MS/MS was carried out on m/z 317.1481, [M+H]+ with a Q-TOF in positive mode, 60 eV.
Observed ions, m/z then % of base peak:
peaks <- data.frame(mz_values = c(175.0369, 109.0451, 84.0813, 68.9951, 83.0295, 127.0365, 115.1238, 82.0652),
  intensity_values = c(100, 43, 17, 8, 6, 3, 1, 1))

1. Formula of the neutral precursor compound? C15H19F3N2O2
2. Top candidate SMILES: CNCC1CCN(C(=O)Cc2ccc(OC(F)(F)F)cc2)C1
